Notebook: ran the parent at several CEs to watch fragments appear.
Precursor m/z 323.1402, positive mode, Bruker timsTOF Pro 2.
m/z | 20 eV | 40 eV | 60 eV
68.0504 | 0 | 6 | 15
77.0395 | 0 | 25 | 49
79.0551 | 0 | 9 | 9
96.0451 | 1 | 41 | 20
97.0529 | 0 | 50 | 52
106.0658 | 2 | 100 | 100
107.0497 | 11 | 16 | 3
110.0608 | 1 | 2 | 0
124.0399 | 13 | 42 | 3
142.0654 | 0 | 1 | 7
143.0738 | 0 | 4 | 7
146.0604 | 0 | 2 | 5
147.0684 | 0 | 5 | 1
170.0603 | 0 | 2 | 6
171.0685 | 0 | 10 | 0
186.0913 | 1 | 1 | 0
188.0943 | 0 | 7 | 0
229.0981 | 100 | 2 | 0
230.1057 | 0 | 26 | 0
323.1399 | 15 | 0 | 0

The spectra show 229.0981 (C13H13N2O2+) as the strongest signal at low energy, with 106.0658 (C7H8N+) taking its place at high energy.
ADDUCT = [M+H]+
FRAGMENTS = 230.1057 C13H14N2O2+, 229.0981 C13H13N2O2+, 124.0399 C6H6NO2+, 107.0497 C7H7O+, 106.0658 C7H8N+, 97.0529 C5H7NO+, 96.0451 C5H6NO+, 77.0395 C6H5+
FORMULA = C19H18N2O3
SMILES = Cc1nc(C)c(C(=O)Nc2ccc(COc3ccccc3)cc2)o1
